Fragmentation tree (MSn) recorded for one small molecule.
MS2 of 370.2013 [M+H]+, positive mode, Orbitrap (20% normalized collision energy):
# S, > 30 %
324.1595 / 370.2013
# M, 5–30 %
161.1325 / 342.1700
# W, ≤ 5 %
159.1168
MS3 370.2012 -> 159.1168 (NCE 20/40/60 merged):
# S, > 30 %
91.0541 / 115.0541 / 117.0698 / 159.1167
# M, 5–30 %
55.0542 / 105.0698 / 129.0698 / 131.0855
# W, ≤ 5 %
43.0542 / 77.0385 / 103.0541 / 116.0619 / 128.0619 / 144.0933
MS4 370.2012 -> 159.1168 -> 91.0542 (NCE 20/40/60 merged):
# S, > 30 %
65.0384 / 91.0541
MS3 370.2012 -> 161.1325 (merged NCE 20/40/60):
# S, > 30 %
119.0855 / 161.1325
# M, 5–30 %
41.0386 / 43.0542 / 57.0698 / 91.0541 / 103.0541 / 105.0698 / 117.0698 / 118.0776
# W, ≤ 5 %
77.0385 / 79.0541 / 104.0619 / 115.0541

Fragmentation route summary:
C22H28NO4+ -(C10H13NO4)-> C12H15+ -(C5H8)-> C7H7+
C22H28NO4+ -(C10H11NO4)-> C12H17+
FORMULA	C22H27NO4
SMILES	CCOC(=O)c1cc(NC(=O)C(C)c2ccc(CC(C)C)cc2)ccc1O
